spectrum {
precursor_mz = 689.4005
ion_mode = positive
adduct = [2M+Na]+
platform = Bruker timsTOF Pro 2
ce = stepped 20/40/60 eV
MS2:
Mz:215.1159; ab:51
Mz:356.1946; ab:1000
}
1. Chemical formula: C18H27N3O3
2. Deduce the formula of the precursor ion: C36H54N6NaO6+
3. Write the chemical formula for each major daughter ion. 356.1946 C18H27N3NaO3+, 215.1159 C11H16N2NaO+
4. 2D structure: COc1ccccc1N1CCN(C(=O)NC(C)C2CCCO2)CC1
